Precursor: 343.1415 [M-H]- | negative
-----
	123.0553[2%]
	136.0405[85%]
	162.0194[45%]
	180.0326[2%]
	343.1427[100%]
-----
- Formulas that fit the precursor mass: C17H20N4O4 (+0.9 ppm), C14H21FN4O5 (-2.4 ppm), C13H24F3N2O3P (+3.2 ppm), C12H21ClN8O2 (+3.4 ppm), C13H16N10O2 (+8.7 ppm); 62 CHNOPSFCl formulas within 10 ppm
- Assigned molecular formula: C17H20N4O4
- Please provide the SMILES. Cn1cc(C2(C)CN(C(=O)Cc3cccc([N+](=O)[O-])c3)CCO2)cn1
- Which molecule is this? 1-[2-methyl-2-(1-methyl-1H-pyrazol-4-yl)morpholin-4-yl]-2-(3-nitrophenyl)ethan-1-one
- Instrument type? Bruker timsTOF Pro 2
- Collision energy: 20 eV
- Collision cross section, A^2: 183.3
